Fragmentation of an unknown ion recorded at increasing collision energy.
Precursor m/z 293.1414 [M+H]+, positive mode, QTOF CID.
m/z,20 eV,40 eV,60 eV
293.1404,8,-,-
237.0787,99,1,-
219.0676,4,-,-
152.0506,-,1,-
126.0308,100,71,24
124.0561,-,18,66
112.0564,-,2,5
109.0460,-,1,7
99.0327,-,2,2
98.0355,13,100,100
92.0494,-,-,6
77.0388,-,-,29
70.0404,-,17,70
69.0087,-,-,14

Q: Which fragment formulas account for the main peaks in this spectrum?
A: 237.0787 C10H10FN4O2+, 126.0308 C4H4N3O2+, 124.0561 C7H7FN+, 77.0388 C6H5+, 70.0404 C2H4N3+, 69.0087 C2HN2O+
Q: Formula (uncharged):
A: C14H17FN4O2
Q: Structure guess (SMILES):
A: CC(C)(C)n1ncn(CC(=O)Nc2ccccc2F)c1=O
